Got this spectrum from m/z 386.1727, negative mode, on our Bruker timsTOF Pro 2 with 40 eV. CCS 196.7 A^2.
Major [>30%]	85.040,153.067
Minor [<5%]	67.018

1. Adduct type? [M+HCOO]-
2. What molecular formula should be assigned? C19H23N3O3
3. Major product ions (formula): 153.067 C7H9N2O2-, 85.040 C3H5N2O-, 67.018 C4H3O-
4. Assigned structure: O=C(NCCNC(=O)c1ccco1)NC(c1ccccc1)C1CCC1
